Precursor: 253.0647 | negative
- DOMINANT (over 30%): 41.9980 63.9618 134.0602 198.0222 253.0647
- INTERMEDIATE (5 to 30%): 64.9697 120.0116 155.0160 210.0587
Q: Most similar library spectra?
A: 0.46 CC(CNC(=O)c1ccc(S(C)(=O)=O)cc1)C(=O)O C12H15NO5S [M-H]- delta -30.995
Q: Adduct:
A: [M-H]-
Q: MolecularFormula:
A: C11H14N2O3S
Q: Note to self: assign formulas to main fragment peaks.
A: 210.0587 C10H12NO2S-; 198.0222 C8H8NO3S-; 134.0602 C8H8NO-; 63.9618 O2S-; 41.9980 CNO-
Q: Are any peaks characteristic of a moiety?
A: 41.9980 = cyanate
Q: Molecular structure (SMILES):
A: Cc1ccc(S(=O)(=O)NC2CC2)cc1C(N)=O
Q: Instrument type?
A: Orbitrap ID-X
Q: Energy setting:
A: stepped or merged NCE 20/30/60
